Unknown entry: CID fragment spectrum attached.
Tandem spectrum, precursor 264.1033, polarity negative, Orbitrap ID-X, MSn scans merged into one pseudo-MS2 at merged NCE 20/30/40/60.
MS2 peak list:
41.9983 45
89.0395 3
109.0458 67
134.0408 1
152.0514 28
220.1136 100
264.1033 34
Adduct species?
[M-H]-
NEUTRAL_LOSSES:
CO2 (carbon dioxide) to 220.1136
Formula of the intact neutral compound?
C14H16FNO3
Substructure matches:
carboxylic acid; amide; benzene ring; piperidine; aryl fluoride
Molecular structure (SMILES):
C(=O)(O)C1CCCN(C(=O)c2ccc(F)c(C)c2)C1
